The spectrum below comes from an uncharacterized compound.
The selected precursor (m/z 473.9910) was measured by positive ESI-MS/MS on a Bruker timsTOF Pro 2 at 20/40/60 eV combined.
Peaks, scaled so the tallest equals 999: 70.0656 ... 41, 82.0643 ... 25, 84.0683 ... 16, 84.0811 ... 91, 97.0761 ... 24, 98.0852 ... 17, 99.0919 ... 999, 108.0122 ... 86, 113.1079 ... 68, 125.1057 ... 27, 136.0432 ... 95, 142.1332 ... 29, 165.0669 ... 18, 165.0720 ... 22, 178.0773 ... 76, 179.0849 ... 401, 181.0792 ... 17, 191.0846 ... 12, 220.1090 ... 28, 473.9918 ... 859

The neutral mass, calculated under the [M+H]+ assumption, is 473.9910 - 1.0073 = 472.9837 Da.
Allowing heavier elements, C14H21BrClN3O4S2 fits at -1.7 ppm (RDBE 5).
Consistent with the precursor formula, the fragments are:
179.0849 C6H15N2O2S+, loss of C8H7BrClNO2S
178.0773 C6H14N2O2S+, loss of C8H8BrClNO2S
136.0432 C4H10NO2S+, loss of C10H12BrClN2O2S
113.1079 C6H13N2+, loss of C8H9BrClNO4S2
108.0122 C2H6NO2S+, loss of C12H16BrClN2O2S
99.0919 C5H11N2+, loss of C9H11BrClNO4S2
84.0811 C5H10N+, loss of C9H12BrClN2O4S2
70.0656 C4H8N+, loss of C10H14BrClN2O4S2
Verdict: CS(=O)(=O)NCCCN1CCN(S(=O)(=O)c2ccc(Br)cc2Cl)CC1 (formula C14H21BrClN3O4S2).
